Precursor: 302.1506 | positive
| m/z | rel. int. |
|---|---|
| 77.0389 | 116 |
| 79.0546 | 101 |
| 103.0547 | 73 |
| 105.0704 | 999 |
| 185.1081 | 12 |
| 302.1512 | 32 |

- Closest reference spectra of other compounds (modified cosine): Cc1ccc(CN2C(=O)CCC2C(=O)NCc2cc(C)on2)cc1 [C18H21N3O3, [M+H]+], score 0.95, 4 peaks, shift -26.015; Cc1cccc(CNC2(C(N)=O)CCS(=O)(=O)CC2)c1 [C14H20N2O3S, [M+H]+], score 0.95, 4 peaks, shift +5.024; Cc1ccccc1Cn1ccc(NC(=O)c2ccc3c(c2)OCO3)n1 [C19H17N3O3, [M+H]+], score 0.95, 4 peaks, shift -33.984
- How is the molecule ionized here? [M+H]+
- What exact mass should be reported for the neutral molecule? 301.1426
- What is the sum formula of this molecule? C16H19N3O3
- Signature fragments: 77.0389 = phenyl
- 2D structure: COC(=O)CN(Cc1ccccc1C)C(=O)Cn1cccn1
- Title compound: methyl 2-{N-[(2-methylphenyl)methyl]-2-(1H-pyrazol-1-yl)acetamido}acetate
- Which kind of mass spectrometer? Bruker timsTOF Pro 2
- Collision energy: 20/40/60 eV combined
- CCS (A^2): 167.9
